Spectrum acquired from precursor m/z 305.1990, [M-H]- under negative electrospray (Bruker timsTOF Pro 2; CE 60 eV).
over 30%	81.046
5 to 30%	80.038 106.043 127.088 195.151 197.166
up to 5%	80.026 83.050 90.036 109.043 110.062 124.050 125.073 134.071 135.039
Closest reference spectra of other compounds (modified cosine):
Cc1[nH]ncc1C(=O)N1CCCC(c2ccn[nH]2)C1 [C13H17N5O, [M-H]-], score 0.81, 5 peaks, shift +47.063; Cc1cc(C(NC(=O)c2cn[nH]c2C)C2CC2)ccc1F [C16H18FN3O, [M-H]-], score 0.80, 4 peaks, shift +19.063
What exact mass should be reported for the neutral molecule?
306.2056
State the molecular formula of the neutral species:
C16H26N4O2
Key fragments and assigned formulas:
197.166 C11H21N2O-, 127.088 C6H11N2O-, 81.046 C4H5N2-
If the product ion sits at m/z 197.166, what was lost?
C5H4N2O
Sum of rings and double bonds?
6
Structure, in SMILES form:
Cc1nc(C(=O)N2CCC(C(=O)NC(C)C(C)C)CC2)c[nH]1
